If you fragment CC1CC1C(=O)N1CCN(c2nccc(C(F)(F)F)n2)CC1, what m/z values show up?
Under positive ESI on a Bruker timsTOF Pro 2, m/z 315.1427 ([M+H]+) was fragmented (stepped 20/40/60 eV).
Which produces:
315.143 219 C14H18F3N4O+
233.102 999 C9H12F3N4+
231.087 22 C9H10F3N4+
216.075 48 C9H9F3N3+
190.060 491 C7H7F3N3+
170.053 41 C7H6F2N3+
169.045 39
147.017 28 C5H2F3N2+
83.049 753 C5H7O+
